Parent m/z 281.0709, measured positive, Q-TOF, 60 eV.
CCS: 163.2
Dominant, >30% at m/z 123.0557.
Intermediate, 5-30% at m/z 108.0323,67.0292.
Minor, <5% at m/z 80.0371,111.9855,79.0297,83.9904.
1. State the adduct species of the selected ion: [M+H]+
2. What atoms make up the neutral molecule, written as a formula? C11H12N4O3S
3. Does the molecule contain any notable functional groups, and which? carboxylic acid; amide; pyrazole; thiazole
4. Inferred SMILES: CCc1cc(C(=O)NCc2nc(C(=O)O)cs2)n[nH]1
